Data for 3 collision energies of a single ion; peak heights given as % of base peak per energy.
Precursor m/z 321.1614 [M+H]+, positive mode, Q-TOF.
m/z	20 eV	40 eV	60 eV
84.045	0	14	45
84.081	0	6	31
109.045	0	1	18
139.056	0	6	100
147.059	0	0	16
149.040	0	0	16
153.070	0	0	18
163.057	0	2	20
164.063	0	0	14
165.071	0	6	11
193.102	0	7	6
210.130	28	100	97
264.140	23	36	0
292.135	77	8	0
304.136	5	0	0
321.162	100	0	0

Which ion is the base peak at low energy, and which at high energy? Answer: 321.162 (C17H22FN2O3+) and 139.056 (C8H8FO+), respectively.
1. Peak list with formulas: 292.135 C16H19FNO3+, 264.140 C15H19FNO2+, 210.130 C12H17FNO+, 165.071 C10H10FO+, 164.063 C10H9FO+, 163.057 C10H8FO+, 149.040 C9H6FO+, 147.059 C10H8F+
2. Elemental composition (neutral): C17H21FN2O3
3. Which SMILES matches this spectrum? COc1cccc(C2CCN(C(=O)C3CNC(=O)C3)CC2)c1F
